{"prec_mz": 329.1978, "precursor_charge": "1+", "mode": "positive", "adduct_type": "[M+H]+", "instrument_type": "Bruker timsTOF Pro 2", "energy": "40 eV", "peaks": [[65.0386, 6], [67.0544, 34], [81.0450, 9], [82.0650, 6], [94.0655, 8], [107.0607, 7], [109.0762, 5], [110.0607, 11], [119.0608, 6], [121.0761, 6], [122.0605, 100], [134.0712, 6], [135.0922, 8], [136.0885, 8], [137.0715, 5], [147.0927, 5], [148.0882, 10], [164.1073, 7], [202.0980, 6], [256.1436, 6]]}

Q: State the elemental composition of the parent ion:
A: C18H25N4O2+
Q: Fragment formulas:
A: 164.1073 C10H14NO+; 148.0882 C8H10N3+; 136.0885 C7H10N3+; 135.0922 C8H11N2+; 122.0605 C7H8NO+; 110.0607 C6H8NO+; 94.0655 C6H8N+; 81.0450 C4H5N2+
Q: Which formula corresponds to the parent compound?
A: C18H24N4O2
Q: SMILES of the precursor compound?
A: c1cc(C2OCCC2NCc2ncc(C3CC3)o2)n(CC2CC2)n1
